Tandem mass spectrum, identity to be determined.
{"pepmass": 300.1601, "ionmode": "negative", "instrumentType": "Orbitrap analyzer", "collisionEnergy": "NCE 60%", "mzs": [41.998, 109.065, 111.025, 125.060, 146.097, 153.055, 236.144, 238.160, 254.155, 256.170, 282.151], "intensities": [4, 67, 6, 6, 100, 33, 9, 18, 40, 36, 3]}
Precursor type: [M-H]-
neutral_monoisotopic_mass: 301.1678
Precursor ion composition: C18H22NO3-
Write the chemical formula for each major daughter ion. 256.170 C17H22NO-; 254.155 C17H20NO-; 153.055 C8H9O3-; 146.097 C10H12N-; 109.065 C7H9O-
m/z 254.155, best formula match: C17H20NO-
Neutral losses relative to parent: CO2 (carbon dioxide) to 256.170; CH2O2 (formic acid (or H2O + CO)) to 254.155
What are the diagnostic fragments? 41.998 = cyanate
Predicted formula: C18H23NO3
How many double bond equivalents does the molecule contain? 8
List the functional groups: carboxylic acid; amide; benzene ring
Identify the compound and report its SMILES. O=C(O)C1CCCCC1C(=O)Nc1cccc2c1CCCC2
Chemical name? 2-(5,6,7,8-tetrahydronaphthalen-1-ylcarbamoyl)cyclohexanecarboxylic acid
